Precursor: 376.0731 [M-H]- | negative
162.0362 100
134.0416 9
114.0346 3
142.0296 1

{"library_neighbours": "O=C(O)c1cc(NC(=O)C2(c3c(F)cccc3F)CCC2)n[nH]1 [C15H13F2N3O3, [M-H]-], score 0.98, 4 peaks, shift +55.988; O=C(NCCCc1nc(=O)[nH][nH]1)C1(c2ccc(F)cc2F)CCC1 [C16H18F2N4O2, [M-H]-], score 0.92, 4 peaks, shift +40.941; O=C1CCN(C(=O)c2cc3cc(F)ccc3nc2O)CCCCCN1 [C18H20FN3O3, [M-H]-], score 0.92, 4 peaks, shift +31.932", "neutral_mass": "377.0787", "formula": "C18H11F4N3O2", "smiles": "FC(F)(F)c1ccccc1NC(=O)c1nn(-c2ccc(F)cc2)ccc1=O", "instrument": "Bruker timsTOF Pro 2", "collision_energy": "40 eV", "ccs": "196.1"}
